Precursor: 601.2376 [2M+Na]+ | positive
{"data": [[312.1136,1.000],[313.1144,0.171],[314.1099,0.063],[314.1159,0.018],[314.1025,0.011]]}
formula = C15H19N3OS
instrument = Bruker timsTOF Pro 2
collision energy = 20 eV
ccs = 239.4
